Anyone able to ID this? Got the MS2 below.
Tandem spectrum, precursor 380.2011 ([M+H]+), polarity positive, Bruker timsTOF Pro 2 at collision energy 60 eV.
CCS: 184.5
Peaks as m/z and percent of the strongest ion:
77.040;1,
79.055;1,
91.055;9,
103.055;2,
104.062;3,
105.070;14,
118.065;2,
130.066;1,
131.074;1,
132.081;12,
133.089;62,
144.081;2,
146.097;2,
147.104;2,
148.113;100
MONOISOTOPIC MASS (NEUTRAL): 379.1930. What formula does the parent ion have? C19H30N3O3S+. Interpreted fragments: 148.113 C10H14N+, 133.089 C9H11N+, 132.081 C9H10N+, 105.070 C8H9+, 91.055 C7H7+. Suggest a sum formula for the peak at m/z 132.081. C9H10N+. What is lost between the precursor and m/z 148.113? C9H16N2O3S. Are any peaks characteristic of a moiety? 91.055 = benzyl/tropylium. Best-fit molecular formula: C19H29N3O3S. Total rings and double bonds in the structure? 7. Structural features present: amide; tertiary amine; sulfonamide; benzene ring; piperidine. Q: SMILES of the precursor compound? CN(C)C(Cc1ccccc1)C(=O)NC1CCN(S(=O)(=O)C2CC2)CC1.
